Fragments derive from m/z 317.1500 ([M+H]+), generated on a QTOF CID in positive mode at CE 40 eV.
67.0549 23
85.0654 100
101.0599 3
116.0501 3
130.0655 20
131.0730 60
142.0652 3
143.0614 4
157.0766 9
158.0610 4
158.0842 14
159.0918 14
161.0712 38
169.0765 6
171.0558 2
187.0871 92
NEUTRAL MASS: 316.1423
FORMULA: C17H20N2O4
FRAGMENTS: 187.0871 C11H11N2O+, 131.0730 C9H9N+, 85.0654 C5H9O+
SMILES: CC(OCC1CCCO1)C(=O)Nc1ccccc1-c1ncco1
